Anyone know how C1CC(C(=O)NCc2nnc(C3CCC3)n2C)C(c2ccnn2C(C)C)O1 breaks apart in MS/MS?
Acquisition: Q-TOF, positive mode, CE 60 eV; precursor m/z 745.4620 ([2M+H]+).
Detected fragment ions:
> 30 %:
167.130 [C8H15N4+]; 193.110 [C9H13N4O+]; 331.188 [C16H23N6O2+]; 373.236 [C19H29N6O2+]
5–30 %:
150.103 [C8H12N3+]; 263.151 [C13H19N4O2+]; 355.225 [C19H27N6O+]
≤ 5 %:
165.066 [C8H9N2O2+]; 181.134 [C10H17N2O+]; 313.176 [C16H21N6O+]
